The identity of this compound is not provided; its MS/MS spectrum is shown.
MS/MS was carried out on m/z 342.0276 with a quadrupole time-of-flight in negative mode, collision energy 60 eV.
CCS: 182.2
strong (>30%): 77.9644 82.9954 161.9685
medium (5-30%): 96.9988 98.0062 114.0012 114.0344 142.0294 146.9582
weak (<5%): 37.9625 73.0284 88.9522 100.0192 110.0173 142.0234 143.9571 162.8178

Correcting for [M-H]-, the parent compound comes out at 342.0276 + 1.0073 = 343.0349 Da.
Elemental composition C14H14FNO4S2 (+0.1 ppm, RDBE 8), picked from 105 formulas within 10 ppm.
The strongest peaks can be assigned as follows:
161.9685 C4H4NO2S2-, loss of C10H9FO2
146.9582 C4H3O2S2-, loss of C10H10FNO2
142.0294 C9H4NO-, loss of C5H9FO3S2
114.0344 C8H4N-, loss of C6H9FO4S2
82.9954 C4H3S-, loss of C10H10FNO4S
77.9644 NO2S-, loss of C14H13FO2S
73.0284 C3H5O2-, loss of C11H8FNO2S2
Confirmed: c1cscc1S(=O)(=O)NC(CC(=O)OC)c1ccc(F)cc1 (C14H14FNO4S2).
